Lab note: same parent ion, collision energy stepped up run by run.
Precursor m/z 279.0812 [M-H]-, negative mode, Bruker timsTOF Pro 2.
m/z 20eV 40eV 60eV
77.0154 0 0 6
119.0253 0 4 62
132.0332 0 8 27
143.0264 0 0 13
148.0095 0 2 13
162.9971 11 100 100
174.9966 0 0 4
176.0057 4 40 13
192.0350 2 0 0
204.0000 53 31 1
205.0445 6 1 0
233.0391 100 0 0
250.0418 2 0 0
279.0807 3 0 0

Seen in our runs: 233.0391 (C11H9N2O2S-) tops the low-energy scan, 162.9971 (C7H3N2OS-) tops the high-energy scan.
{"formula": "C13H16N2O3S", "smiles": "CCOC(=O)CSc1nc2ccc(OCC)cc2[nH]1"}
